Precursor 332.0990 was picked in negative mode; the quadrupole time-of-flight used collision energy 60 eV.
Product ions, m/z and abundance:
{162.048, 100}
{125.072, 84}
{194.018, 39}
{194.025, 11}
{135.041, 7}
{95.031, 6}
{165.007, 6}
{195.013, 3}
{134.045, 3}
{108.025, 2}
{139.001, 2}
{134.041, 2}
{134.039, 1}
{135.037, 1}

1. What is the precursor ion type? [M-H]-
2. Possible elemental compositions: C15H16FN5OS (+1.0 ppm), C9H16ClF4N7 (-8.7 ppm), C12H17ClF5N3 (+9.5 ppm); 64 CHNOPSFCl formulas within 10 ppm
3. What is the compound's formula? C15H16FN5OS
4. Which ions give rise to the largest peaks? 194.018 C8H5FN3S-, 162.048 C8H5FN3-, 125.072 C6H9N2O-
5. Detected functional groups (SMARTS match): thioether; benzene ring; aryl fluoride
6. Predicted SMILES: CC(C)Cc1nc(CSc2nnc(-c3ccccc3F)[nH]2)no1
